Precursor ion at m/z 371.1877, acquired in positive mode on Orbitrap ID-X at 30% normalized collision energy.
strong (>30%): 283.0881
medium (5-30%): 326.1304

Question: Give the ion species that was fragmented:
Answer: [M+H]+
Question: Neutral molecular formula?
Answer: C20H23FN4O2
Question: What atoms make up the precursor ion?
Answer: C20H24FN4O2+
Question: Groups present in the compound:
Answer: amide, lactam, secondary amine, benzene ring, aryl fluoride
Question: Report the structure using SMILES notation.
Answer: O=C1Nc2ccc(F)cc2C1=Cc1[nH]c(C)c(C(=O)NCCNCC)c1C
Question: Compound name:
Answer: N-Desethyl Sunitinib
